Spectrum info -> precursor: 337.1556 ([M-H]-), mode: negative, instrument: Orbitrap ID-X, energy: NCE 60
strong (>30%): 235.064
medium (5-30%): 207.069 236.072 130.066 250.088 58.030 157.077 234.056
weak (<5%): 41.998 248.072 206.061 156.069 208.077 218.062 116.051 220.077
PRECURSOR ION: C20H21N2O3-
FRAGMENTS: 250.088 C16H12NO2-; 248.072 C16H10NO2-; 157.077 C10H9N2-; 130.066 C9H8N-; 58.030 C2H4NO-; 41.998 CNO-
FORMULA: C20H22N2O3
SMILES: COc1cccc(C(CNC(C)=O)c2c[nH]c3ccccc23)c1OC
